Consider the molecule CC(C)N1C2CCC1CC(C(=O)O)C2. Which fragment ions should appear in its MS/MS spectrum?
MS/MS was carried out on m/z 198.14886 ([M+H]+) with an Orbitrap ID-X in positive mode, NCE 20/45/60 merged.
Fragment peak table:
41.03852 (2) C3H5+, 55.05409 (3) C4H7+, 67.05400 (15) C5H7+, 93.06970 (6) C7H9+, 95.08534 (46) C7H11+, 110.09626 (5) C7H12N+, 138.09128 (12) C8H12NO+, 156.10178 (5) C8H14NO2+, 198.14871 (100) C11H20NO2+
